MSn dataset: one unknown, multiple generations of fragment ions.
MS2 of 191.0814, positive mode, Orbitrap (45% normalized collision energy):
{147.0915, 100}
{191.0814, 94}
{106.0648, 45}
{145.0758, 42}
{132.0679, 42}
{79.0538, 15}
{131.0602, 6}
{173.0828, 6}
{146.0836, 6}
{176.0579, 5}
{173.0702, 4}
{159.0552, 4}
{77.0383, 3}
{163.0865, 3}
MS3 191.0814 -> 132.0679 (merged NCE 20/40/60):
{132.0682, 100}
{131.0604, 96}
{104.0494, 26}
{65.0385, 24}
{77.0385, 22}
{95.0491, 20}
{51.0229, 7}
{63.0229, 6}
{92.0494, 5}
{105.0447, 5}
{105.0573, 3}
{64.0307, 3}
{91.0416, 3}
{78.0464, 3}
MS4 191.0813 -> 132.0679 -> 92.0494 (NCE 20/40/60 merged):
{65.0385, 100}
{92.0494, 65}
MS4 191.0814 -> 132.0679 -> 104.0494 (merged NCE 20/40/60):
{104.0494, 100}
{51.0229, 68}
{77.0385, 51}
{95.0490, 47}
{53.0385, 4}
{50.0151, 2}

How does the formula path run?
C10H11N2O2+ -(C2H3O2)-> C8H8N2+ -(C2H2N)-> C6H6N+
C10H11N2O2+ -(C2H3O2)-> C8H8N2+ -(CH2N)-> C7H6N+
1. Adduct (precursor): [M+H]+
2. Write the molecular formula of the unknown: C10H10N2O2
3. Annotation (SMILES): Cc1nc2cc(C(=O)O)ccc2n1C
